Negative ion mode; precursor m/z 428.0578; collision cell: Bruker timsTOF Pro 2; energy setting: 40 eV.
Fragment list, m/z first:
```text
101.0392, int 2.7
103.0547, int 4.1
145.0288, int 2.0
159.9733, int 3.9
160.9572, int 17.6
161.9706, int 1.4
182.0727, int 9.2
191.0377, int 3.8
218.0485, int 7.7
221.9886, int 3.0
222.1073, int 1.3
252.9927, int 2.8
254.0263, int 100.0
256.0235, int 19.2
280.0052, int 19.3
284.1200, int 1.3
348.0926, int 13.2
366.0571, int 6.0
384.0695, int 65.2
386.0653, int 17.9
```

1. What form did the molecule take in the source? [M-H]-
2. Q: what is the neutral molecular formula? C21H17Cl2N3O3
3. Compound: N-[1-(3,4-dichlorophenyl)-3,4-dimethyl-1H-pyrazol-5-yl]-1-oxo-3,4-dihydro-1H-2-benzopyran-3-carboxamide
4. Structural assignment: Cc1nn(-c2ccc(Cl)c(Cl)c2)c(NC(=O)C2Cc3ccccc3C(=O)O2)c1C
